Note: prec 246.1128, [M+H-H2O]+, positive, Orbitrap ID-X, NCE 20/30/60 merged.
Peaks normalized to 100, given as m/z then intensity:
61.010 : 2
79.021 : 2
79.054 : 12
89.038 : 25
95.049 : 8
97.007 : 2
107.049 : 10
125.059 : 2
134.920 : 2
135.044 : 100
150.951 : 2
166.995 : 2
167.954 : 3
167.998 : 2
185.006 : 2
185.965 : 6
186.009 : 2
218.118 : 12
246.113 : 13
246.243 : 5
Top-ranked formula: C14H17NO4. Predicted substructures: carboxylic acid, amide, alcohol, benzene ring. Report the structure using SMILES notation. O=C(NCC1(C(=O)O)CCC1)c1ccc(CO)cc1.
